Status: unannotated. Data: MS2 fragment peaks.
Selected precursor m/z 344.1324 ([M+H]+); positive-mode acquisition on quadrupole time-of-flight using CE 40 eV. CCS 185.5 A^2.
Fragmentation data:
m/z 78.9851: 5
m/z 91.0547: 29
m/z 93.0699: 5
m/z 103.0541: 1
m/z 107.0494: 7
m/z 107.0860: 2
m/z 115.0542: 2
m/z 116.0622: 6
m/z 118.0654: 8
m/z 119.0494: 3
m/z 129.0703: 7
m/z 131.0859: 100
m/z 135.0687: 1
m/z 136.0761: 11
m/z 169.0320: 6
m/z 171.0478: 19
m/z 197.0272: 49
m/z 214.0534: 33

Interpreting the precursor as [M+H]+ gives M = 344.1324 - 1.0073, i.e. 343.1251 Da.
Of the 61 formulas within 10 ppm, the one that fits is C19H21NO3S (+2.6 ppm, RDBE 10).
Peak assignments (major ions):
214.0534 C9H12NO3S+, loss of C10H10
197.0272 C9H9O3S+, loss of C10H13N
171.0478 C8H11O2S+, loss of C11H11NO
136.0761 C8H10NO+, loss of C11H12O2S
131.0859 C10H11+, loss of C9H11NO3S
118.0654 C8H8N+, loss of C11H14O3S
91.0547 C7H7+, loss of C12H15NO3S; benzyl/tropylium
Fragment-to-structure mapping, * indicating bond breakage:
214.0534 *NC(=O)c1cc(S(C)(=O)=O)ccc1C
197.0272 *C(=O)c1cc(S(C)(=O)=O)ccc1C
171.0478 *c1cc(S(C)(=O)=O)ccc1C
136.0761 *NC(=O)c1cc(*)ccc1C
Structure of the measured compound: 5-methanesulfonyl-2-methyl-N-(2-methyl-2,3-dihydro-1H-inden-2-yl)benzamide, C19H21NO3S, O=S(C)(=O)c1ccc(C)c(C(=O)NC2(C)Cc3ccccc3C2)c1.
Similar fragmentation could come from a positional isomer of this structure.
